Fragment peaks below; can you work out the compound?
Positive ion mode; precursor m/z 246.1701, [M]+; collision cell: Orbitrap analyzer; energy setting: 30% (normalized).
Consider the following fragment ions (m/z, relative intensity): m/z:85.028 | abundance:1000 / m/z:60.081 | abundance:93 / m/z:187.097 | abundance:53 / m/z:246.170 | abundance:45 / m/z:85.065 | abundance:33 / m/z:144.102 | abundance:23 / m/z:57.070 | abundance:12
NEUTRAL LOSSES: C3H9N (trimethylamine) to 187.097
FORMULA: C12H24NO4+
SMILES: O(C(=O)CCCC)C(CC(=O)O)C[N+](C)(C)C
NAME: Valerylcarnitine
